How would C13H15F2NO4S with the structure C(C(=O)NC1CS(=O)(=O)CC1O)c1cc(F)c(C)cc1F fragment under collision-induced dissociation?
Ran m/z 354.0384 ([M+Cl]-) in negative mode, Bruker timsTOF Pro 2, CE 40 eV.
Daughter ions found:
{"msms": [[78.9868,0.559,"CH3O2S-"],[141.0527,1.000,"C8H7F2-"],[176.0519,0.109,"C10H7FNO-"],[190.0690,0.209],[218.0614,0.209,"C12H9FNO2-"],[238.0669,0.120,"C12H10F2NO2-"]]}
CCS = 246.7
